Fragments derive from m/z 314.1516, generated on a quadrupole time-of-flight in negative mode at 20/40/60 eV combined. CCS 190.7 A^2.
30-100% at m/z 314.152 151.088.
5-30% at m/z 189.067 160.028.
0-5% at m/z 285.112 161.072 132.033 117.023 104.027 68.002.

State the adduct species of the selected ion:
[M-H]-
Neutral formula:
C17H21N3O3
Groups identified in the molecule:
amide, benzene ring
Translate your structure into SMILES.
CCOc1ccc(-c2nnc(NC(=O)C3CCCCC3)o2)cc1
